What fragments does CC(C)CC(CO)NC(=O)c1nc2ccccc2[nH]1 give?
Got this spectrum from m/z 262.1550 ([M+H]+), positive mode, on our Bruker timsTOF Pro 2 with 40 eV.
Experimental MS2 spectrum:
+++ > 30 %:
145.041 / 119.061
++ 5–30 %:
117.046 / 144.056 / 90.034 / 162.068
+ ≤ 5 %:
100.113 / 92.050 / 83.086 / 163.051
